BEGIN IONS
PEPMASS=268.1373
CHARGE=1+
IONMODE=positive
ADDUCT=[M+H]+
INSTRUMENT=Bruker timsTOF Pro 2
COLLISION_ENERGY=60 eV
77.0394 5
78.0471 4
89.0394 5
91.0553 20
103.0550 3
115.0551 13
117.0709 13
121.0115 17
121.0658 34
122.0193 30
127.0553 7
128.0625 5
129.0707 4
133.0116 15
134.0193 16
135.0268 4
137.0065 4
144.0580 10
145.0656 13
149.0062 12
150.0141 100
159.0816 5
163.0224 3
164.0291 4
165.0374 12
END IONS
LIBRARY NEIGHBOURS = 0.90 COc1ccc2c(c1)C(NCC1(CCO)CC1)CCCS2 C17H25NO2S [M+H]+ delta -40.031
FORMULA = C14H21NO2S
SMILES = COc1ccc2c(c1)C(NCC(C)O)CCCS2
